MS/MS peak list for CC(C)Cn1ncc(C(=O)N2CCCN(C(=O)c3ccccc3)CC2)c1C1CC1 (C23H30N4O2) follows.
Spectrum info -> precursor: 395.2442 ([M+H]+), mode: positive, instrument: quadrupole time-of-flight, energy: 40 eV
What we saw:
abundant	107.0611 / 135.0560 / 163.1240 / 191.1188
low abundance	80.0501
